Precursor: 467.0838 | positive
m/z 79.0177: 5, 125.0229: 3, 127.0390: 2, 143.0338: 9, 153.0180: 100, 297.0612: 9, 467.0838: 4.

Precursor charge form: [M+H-H2O]+
Formula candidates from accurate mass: C28H18F2N2S2 (-1.8 ppm), C22H18ClFN6O2S (-2.8 ppm), C20H20O14 (+3.7 ppm), C12H21F5O14 (+4.0 ppm); 244 CHNOPSFCl formulas within 5 ppm
Write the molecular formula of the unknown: C20H20O14
Identify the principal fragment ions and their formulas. 297.0612 C13H13O8+; 153.0180 C7H5O4+; 143.0338 C6H7O4+; 125.0229 C6H5O3+; 79.0177 C5H3O+
Superclass/class: Benzenoids > Benzene and substituted derivatives
Biosynthetic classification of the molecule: Shikimates and Phenylpropanoids / Phenolic acids (C6-C1)
Give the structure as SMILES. O=C(OCC1OC(O)C(O)(COC(=O)c2cc(O)c(O)c(O)c2)C1O)c1cc(O)c(O)c(O)c1
Annotated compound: Hamamelitannin
Which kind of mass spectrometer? Orbitrap ID-X
Energy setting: merged NCE 15/20/60
